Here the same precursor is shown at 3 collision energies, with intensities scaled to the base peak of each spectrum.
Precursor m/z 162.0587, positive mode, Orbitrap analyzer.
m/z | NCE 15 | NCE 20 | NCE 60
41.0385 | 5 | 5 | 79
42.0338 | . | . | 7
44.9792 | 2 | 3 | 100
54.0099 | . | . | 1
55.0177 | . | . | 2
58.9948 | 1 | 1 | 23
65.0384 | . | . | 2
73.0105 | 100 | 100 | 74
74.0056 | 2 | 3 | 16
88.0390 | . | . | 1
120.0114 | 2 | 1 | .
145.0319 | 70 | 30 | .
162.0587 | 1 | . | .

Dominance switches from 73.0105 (C3H5S+) to 44.9792 (CHS+) across the collision energy range.
Adduct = [M+H]+
Fragments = 145.0319 C6H9O2S+; 74.0056 C2H4NS+; 73.0105 C3H5S+; 58.9948 C2H3S+; 44.9792 CHS+; 41.0385 C3H5+
Formula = C6H11NO2S
Np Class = Amino acids and Peptides; Small peptides
Smiles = C(SCC=C)C(N)C(=O)O
Name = S-allyl-L-cysteine
